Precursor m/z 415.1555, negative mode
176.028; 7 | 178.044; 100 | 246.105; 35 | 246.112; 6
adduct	[M+HCOO]-
candidate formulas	C18H22N6OS (-0.8 ppm), C22H23FO4 (-2.0 ppm), C15H29ClFN2O3P (-4.2 ppm); 82 CHNOPSFCl formulas within 10 ppm
formula	C18H22N6OS
fragments	178.044 C8H8N3S-, 176.028 C8H6N3S-
smiles	Cc1sc2ncnc(N3CCC(C(=O)NCc4c[nH]cn4)CC3)c2c1C
instrument	Bruker timsTOF Pro 2
collision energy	60 eV
ccs	273.2
